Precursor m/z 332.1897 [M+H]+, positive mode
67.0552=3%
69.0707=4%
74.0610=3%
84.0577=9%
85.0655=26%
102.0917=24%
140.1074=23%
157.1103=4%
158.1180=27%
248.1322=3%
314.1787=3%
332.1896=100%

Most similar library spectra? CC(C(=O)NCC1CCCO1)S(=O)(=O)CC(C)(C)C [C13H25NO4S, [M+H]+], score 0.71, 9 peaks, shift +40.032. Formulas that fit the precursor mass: C16H29NO4S (+2.1 ppm), C14H26FN5OS (-5.4 ppm), C16H30ClN3S (-7.5 ppm); 24 CHNOPSFCl formulas within 10 ppm. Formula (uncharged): C16H29NO4S. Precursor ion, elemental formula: C16H30NO4S+. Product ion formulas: 158.1180 C8H16NO2+; 157.1103 C8H15NO2+; 140.1074 C8H14NO+; 102.0917 C5H12NO+; 85.0655 C5H9O+; 84.0577 C5H8O+; 69.0707 C5H9+; 67.0552 C5H7+. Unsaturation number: 3. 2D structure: CC(C(=O)NCC1CCCO1)S(=O)(=O)C1CCC(C)(C)CC1. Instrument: Bruker timsTOF Pro 2. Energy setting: stepped 20/40/60 eV. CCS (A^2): 180.5.
